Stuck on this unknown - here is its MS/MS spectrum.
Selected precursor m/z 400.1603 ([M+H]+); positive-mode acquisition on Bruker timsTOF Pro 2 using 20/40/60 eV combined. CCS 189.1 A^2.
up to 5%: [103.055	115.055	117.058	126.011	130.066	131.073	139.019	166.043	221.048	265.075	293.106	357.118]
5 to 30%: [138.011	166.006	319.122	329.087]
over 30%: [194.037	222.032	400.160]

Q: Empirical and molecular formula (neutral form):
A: C19H24ClF2N3O2
Q: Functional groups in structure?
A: amide, lactam, tertiary amine, benzene ring, piperazine, aryl chloride
Q: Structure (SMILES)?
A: Clc1ccc(N2CCCC2=O)cc1C(=O)N1CCN(CC(F)F)C(CC)C1
Q: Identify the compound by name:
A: 1-{4-chloro-3-[4-(2,2-difluoroethyl)-3-ethylpiperazine-1-carbonyl]phenyl}pyrrolidin-2-one
